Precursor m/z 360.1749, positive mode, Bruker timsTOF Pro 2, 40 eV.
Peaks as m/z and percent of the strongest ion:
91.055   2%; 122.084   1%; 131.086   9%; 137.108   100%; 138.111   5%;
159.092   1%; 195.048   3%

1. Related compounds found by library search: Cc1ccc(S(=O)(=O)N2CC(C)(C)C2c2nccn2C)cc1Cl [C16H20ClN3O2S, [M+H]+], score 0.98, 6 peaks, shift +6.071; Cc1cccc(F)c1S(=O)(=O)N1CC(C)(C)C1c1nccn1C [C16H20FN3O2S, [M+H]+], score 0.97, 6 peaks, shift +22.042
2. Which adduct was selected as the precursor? [M+H]+
3. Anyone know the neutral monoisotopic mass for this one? 359.1667
4. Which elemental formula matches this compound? C19H25N3O2S
5. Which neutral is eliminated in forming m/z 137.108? C11H13NO2S
6. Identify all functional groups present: sulfonamide; benzene ring; imidazole
7. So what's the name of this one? 2-[3,3-dimethyl-1-(5,6,7,8-tetrahydronaphthalene-2-sulfonyl)azetidin-2-yl]-1-methyl-1H-imidazole
8. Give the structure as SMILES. Cn1ccnc1C1N(S(=O)(=O)c2ccc3c(c2)CCCC3)CC1(C)C
